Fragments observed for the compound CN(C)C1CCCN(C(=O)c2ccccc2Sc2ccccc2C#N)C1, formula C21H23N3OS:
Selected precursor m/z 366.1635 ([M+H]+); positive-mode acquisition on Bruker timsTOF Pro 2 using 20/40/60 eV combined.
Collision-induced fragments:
high [30-100%] | 238.033	366.164
mid [5-30%] | 209.030	183.027	321.106	240.030
low [0-5%] | 139.055	211.031
CCS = 180.9
